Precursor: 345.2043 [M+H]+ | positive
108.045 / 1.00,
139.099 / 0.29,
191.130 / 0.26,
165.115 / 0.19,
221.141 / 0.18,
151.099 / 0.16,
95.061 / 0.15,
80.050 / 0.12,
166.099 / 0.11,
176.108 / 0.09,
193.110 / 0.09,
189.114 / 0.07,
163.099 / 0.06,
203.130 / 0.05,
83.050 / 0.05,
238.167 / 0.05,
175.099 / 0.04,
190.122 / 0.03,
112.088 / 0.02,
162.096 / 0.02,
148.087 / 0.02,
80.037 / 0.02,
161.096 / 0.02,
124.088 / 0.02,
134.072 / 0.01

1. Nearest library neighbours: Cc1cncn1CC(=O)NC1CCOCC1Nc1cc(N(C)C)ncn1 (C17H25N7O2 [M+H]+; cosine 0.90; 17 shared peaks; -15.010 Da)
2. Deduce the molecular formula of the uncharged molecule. C17H24N6O2
3. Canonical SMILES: n1cnc(N(C)C)cc1NC1COCCC1NC(=O)c1c[nH]cc1C
4. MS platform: Bruker timsTOF Pro 2
5. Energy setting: 60 eV
6. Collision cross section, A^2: 184.5
